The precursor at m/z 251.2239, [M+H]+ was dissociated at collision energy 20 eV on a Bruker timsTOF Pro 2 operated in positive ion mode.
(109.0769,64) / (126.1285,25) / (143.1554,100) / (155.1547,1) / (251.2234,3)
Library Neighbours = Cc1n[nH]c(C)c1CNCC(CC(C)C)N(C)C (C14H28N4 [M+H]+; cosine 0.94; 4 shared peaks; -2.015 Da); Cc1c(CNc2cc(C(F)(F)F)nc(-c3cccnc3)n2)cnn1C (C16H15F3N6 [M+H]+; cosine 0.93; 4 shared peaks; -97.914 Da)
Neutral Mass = 250.2157
Candidate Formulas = C11H27FN4O (-1.1 ppm), C14H26N4 (+3.5 ppm)
Formula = C14H26N4
Fragments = 143.1554 C8H19N2+; 126.1285 C8H16N+; 109.0769 C6H9N2+
Rdbe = 4
Smiles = Cc1n[nH]c(C)c1CNCCN1CCCC(C)C1
